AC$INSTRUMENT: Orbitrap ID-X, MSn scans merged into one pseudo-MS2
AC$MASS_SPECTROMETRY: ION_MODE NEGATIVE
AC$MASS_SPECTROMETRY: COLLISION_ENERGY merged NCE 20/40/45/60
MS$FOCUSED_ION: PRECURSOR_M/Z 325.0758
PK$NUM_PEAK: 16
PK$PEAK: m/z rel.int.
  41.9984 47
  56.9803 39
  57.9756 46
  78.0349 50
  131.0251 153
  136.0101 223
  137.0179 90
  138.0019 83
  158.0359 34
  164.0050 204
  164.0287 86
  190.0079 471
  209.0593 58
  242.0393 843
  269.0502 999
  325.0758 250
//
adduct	[M-H]-
neutral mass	326.0837
formula	C16H14N4O2S
precursor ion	C16H13N4O2S-
fragments	269.0502 C13H9N4OS-; 190.0079 C8H4N3OS-; 164.0287 C7H6N3S-; 78.0349 C5H4N-; 41.9984 CNO-
smiles	C(=O)(CC)Nc1nc2ccc(NC(=O)c3cccnc3)cc2s1
name	N-[2-(propionylamino)-1,3-benzothiazol-6-yl]nicotinamide
